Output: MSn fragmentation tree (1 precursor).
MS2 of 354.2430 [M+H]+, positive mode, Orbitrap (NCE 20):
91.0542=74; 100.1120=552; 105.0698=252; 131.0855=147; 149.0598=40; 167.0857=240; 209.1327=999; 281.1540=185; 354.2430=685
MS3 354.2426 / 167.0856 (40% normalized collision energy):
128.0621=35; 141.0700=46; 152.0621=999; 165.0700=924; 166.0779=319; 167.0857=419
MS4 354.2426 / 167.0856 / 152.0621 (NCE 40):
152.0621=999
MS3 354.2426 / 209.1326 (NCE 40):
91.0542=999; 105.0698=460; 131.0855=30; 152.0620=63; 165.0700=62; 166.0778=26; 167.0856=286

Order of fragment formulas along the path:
C23H32NO2+, minus C10H21NO2 gives C13H11+, minus CH3 gives C12H8+
C23H32NO2+, minus C7H15NO2 gives C16H17+
{"formula": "C23H31NO2", "class": "Benzene and substituted derivatives / Diphenylmethanes", "smiles": "c1ccc(C(CCC)(C(=O)OCCN(CC)CC)c2ccccc2)cc1", "name": "proadifen"}
